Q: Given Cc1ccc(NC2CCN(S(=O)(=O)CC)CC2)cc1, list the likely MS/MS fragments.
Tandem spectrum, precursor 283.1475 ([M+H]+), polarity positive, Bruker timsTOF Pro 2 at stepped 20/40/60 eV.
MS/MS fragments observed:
68.050 ... 0.04
82.065 ... 0.08
83.073 ... 0.06
84.081 ... 0.75
91.055 ... 0.04
93.058 ... 0.09
108.081 ... 0.28
112.112 ... 0.06
122.028 ... 0.41
176.075 ... 1.00
178.072 ... 0.06
283.148 ... 0.49
Ion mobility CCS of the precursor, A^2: 162.9
